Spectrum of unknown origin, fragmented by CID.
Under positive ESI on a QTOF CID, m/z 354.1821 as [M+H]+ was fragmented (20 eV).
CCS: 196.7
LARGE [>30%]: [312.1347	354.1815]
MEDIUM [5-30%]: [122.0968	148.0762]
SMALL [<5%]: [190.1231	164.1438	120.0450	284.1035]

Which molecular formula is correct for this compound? C20H23N3O3
Molecular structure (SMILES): CCN(c1ccc(C(=O)Nc2ccc3c(c2)oc(=O)n3C)cc1)C(C)C
